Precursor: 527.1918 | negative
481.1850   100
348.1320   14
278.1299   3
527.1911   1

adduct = [M+HCOO]-
candidate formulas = C26H25F3N4O2 (+1.3 ppm), C20H32F6O4S (+2.2 ppm), C28H26F4N2O (-9.4 ppm); 296 CHNOPSFCl formulas within 10 ppm
formula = C26H25F3N4O2
smiles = O=C(NCc1ccccc1)C(c1ccccc1)N1CCN(C(=O)c2cccnc2C(F)(F)F)CC1
instrument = Bruker timsTOF Pro 2
collision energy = 20 eV
ccs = 230.1
